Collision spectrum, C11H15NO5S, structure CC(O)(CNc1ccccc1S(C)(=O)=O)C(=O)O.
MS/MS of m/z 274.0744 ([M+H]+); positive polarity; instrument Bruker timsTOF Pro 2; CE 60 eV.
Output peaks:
STRONG: m/z 104.050 [C7H6N+]	130.066 [C9H8N+]
MEDIUM: m/z 77.040 [C6H5+]	78.047 [C6H6+]	92.050 [C6H6N+]	93.058 [C6H7N+]	106.066 [C7H8N+]	117.058
